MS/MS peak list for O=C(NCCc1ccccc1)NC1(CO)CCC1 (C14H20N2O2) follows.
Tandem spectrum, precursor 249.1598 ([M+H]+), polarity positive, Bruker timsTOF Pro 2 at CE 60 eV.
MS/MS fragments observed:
M/Z = 105.071 104.064 103.055 84.082 79.055 77.039 67.055 65.040
Relative intensity = 100 3 57 33 57 86 28 7
